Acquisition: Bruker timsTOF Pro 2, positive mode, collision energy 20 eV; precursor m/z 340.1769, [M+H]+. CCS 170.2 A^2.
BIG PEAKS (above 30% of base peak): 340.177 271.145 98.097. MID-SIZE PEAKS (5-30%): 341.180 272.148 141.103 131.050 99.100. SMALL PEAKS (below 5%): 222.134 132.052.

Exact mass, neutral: 339.1695. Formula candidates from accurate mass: C18H21N5O2 (+0.3 ppm), C10H22F5N5O2 (+0.8 ppm), C15H22FN5O3 (-3.1 ppm), C12H23F2N5O4 (-6.4 ppm), C10H22FN7O5 (+8.8 ppm); 31 CHNOPSFCl formulas within 10 ppm. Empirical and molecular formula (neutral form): C18H21N5O2. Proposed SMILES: C1(Cn2cnnc2)CCN(C(=O)NCc2coc3ccccc23)CC1.
